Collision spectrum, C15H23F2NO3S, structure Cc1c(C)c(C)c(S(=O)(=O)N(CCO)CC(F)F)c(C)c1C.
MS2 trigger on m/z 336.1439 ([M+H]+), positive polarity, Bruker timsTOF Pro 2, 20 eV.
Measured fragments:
(88.056 54) = C4H7FN+;(108.063 999) = C4H8F2N+;(147.118 671);(175.123 26);(336.144 49) = C15H24F2NO3S+
CCS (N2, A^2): 167.7
